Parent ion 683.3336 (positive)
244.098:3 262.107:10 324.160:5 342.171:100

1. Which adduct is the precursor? [2M+H]+
2. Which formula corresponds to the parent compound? C20H23NO4
3. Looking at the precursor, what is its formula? C40H47N2O8+
4. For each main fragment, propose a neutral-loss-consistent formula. 342.171 C20H24NO4+, 324.160 C20H22NO3+, 262.107 C14H16NO4+
5. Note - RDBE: 10
6. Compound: 3-{7,7-dimethyl-6-oxa-9-azaspiro[4.5]decane-9-carbonyl}-1H-isochromen-1-one
7. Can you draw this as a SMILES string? CC1(C)CN(C(=O)c2cc3ccccc3c(=O)o2)CC2(CCCC2)O1
8. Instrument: Bruker timsTOF Pro 2
9. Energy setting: 20 eV
10. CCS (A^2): 261.3
